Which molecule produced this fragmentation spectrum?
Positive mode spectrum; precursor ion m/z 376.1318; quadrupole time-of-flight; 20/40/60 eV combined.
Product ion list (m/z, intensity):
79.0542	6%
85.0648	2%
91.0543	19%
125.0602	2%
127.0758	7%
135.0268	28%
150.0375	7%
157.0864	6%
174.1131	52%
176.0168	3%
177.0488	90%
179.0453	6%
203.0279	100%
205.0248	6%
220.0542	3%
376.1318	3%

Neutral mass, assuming [M+H]+: 376.1318 - 1.0073 = 375.1245 Da.
Exam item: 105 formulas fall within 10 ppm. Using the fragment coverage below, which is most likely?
C16H23FNO6P -0.5 ppm, 98%
C12H22N7O3PS +0.7 ppm, 98%
C18H21N3O4S -2.0 ppm, 100%
C11H18FN9O3S +2.1 ppm, 100%
Coverage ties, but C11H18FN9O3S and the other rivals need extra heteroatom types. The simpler C18H21N3O4S is right (-2.0 ppm; RDBE 10).
Peak-by-peak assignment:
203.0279 C10H7N2OS+, loss of C8H15NO3
179.0453 C8H7N2O3+, loss of C10H15NOS
177.0488 C9H9N2S+, loss of C9H13NO4
174.1131 C8H16NO3+, loss of C10H6N2OS
157.0864 C8H13O3+, loss of C10H9N3OS
127.0758 C7H11O2+, loss of C11H11N3O2S
79.0542 C6H7+, loss of C12H15N3O4S
Likely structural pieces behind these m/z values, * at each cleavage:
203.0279 *C(=O)Nc1ncc(-c2ccccc2)s1
177.0488 *Nc1ncc(-c2ccccc2)s1
174.1131 *NC1(CC(=O)OC)CCOCC1
157.0864 *C1(CC(=O)OC)CCOCC1
We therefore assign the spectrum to COC(=O)CC1(NC(=O)Nc2ncc(-c3ccccc3)s2)CCOCC1, a compound of formula C18H21N3O4S.
